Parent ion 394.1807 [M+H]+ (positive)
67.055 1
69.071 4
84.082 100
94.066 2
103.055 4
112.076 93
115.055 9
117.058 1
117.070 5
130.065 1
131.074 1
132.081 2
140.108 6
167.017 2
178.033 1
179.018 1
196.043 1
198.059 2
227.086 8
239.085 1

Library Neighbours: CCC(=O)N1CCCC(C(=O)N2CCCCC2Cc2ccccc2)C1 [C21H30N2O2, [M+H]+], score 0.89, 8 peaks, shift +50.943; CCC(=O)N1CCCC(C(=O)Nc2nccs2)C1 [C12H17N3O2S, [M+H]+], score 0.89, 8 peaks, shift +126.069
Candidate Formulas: C19H27N3O4S (+3.0 ppm), C18H29ClFNO5 (+4.1 ppm), C10H26F3N9S2 (+7.5 ppm), C19H24FN3O5 (+8.7 ppm); 90 CHNOPSFCl formulas within 10 ppm
Formula: C19H27N3O4S
Fragments: 140.108 C8H14NO+, 117.070 C9H9+, 115.055 C9H7+, 112.076 C6H10NO+, 84.082 C5H10N+
Smiles: CCC(=O)N1CCCC(C(=O)N2CCc3c(cccc3S(=O)(=O)NC)C2)C1
Instrument: Bruker timsTOF Pro 2
Collision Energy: 60 eV
Ccs: 196.4
